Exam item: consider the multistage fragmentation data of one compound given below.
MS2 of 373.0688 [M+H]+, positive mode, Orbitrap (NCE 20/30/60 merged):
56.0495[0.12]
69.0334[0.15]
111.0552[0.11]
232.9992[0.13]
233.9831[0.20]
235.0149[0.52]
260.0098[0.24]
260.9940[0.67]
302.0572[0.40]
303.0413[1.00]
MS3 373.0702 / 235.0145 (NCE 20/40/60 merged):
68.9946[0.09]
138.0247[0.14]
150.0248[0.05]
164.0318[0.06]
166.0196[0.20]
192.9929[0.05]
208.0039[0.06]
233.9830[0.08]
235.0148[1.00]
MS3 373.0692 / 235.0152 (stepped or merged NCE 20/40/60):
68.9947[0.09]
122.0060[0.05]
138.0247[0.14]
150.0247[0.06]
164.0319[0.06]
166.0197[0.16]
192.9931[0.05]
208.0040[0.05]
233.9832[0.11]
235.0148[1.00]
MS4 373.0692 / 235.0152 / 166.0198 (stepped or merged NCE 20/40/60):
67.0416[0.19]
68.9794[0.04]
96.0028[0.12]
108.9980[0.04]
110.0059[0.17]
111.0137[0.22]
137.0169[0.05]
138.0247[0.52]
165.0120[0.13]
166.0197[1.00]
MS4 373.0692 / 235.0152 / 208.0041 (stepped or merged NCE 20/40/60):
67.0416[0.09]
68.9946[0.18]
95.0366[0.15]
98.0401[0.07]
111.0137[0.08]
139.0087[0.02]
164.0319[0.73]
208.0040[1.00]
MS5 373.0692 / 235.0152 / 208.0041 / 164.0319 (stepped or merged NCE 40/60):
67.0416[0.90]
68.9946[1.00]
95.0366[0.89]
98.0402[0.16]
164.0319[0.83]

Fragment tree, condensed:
C13H12F3N6O2S+, minus C5H6N4O gives C8H6F3N2OS+, minus CF3 gives C7H6N2OS+
C13H12F3N6O2S+, minus C5H6N4O gives C8H6F3N2OS+, minus CHN gives C7H5F3NOS+, minus CS gives C6H5F3NO+
Based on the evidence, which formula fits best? C13H11F3N6O2S
Give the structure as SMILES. O=C(CCCn1cnnn1)Nc1nc2ccc(OC(F)(F)F)cc2s1
